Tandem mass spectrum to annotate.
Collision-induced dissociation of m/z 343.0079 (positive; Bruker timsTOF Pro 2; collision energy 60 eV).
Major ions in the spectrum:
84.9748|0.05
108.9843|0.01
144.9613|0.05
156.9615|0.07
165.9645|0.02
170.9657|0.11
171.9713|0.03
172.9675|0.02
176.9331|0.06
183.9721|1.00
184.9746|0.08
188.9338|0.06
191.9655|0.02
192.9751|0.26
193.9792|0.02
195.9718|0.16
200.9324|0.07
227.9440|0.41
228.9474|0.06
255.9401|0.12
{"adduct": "[M+H]+", "neutral_mass": "341.9997", "precursor_ion": "C14H13Cl2N2O2S+", "fragments": "255.9401 C10H4Cl2NOS+; 227.9440 C9H4Cl2NS+; 192.9751 C9H4ClNS+", "neutral_losses": "C4H9NO (morpholine) to 255.9401", "formula": "C14H12Cl2N2O2S", "rdbe": "9", "groups": "amide, benzene ring, morpholine, thiazole, aryl chloride", "smiles": "O=C(c1csc(-c2ccc(Cl)cc2Cl)n1)N1CCOCC1"}
